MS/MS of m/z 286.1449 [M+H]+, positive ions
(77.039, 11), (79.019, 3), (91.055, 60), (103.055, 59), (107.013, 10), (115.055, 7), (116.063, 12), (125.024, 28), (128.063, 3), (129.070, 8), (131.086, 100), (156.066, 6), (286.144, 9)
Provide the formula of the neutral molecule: C17H19NO3. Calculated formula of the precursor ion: C17H20NO3+. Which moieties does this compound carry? carboxylic acid, tertiary amine, benzene ring, furan. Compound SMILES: CN(Cc1cc(C(=O)O)co1)CC1(c2ccccc2)CC1. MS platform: Bruker timsTOF Pro 2. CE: 20/40/60 eV combined. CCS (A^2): 167.3.
